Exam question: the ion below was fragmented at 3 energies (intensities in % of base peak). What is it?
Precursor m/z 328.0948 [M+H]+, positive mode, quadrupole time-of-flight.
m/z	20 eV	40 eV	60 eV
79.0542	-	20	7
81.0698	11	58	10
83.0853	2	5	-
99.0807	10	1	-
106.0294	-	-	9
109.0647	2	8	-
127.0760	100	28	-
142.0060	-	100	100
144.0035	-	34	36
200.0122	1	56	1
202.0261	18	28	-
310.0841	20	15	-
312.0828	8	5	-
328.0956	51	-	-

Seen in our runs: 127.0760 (C7H11O2+) tops the low-energy scan, 142.0060 (C6H5ClNO+) tops the high-energy scan.
Fragments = 310.0841 C15H17ClNO4+; 202.0261 C8H9ClNO3+; 142.0060 C6H5ClNO+; 127.0760 C7H11O2+; 99.0807 C6H11O+; 81.0698 C6H9+; 79.0542 C6H7+
Formula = C15H18ClNO5
Smiles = C1(C)CC(C(=O)Nc2ccc(OCC(=O)O)c(Cl)c2)CCO1
